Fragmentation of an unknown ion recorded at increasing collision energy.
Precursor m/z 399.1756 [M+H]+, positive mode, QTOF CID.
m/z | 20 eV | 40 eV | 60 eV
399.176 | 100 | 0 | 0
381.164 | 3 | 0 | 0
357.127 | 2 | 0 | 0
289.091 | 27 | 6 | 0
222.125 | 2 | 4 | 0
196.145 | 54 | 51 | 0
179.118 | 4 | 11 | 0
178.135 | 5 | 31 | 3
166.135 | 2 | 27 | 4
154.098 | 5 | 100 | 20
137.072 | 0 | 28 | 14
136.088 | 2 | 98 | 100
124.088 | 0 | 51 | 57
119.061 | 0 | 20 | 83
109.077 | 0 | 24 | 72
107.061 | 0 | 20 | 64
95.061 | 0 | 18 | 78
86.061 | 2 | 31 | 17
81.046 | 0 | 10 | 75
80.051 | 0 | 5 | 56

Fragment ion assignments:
289.091 C11H12F3N4O2+; 179.118 C10H15N2O+; 107.061 C6H7N2+; 86.061 C4H8NO+
Formula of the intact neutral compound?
C17H21F3N6O2
Proposed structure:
CC(C)n1cc(C2OCCC2NC(=O)NCc2cnc(C(F)(F)F)nc2)cn1
